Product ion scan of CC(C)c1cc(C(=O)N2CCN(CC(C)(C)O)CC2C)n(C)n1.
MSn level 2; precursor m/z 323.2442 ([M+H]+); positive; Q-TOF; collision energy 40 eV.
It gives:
{151.087  100; 194.130  5; 234.161  8; 248.177  4; 305.235  4}
